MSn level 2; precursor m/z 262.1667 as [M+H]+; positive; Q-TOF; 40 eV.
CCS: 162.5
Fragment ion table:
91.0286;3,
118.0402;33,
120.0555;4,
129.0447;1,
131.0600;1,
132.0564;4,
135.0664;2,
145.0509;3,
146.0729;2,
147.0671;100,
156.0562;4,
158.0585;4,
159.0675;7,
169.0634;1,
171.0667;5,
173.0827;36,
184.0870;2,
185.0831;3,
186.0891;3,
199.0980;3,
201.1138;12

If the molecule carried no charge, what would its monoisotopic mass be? 261.1590
Elemental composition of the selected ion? C13H20N5O+
So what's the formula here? C13H19N5O
RDBE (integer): 7
Candidate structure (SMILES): N#Cc1ccc(N2CCC(NCCO)CC2)nc1N
